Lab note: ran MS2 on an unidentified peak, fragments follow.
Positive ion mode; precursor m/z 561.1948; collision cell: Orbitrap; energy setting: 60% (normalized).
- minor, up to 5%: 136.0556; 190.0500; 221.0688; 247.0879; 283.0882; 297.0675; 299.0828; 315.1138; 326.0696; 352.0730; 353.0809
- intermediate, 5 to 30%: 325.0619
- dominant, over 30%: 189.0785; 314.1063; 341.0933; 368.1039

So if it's [M+H]+, the molecule itself is 561.1948 - 1.0073 = 560.1875 Da.
For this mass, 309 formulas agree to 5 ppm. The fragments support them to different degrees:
C31H30FN2O5P -0.2 ppm, 100%
C23H26F2N10O3S -0.5 ppm, 100%
C30H26F2N4O5 +0.7 ppm, 100%
Tied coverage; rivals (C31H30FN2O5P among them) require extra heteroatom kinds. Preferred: C30H26F2N4O5, +0.7 ppm, RDBE 19.
Candidate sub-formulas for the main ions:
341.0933 C18H14FN2O4+, loss of C12H13FN2O
325.0619 C17H10FN2O4+, loss of C13H17FN2O
315.1138 C17H16FN2O3+, loss of C13H11FN2O2
314.1063 C17H15FN2O3+, loss of C13H12FN2O2
247.0879 C13H12FN2O2+, loss of C17H15FN2O3
Result: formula C30H26F2N4O5, SMILES CCOc1cn(-c2ccc(F)cc2C)nc1C(=O)Nc1ccc(Oc2ccnc3cc(OC)c(OC)cc23)c(F)c1
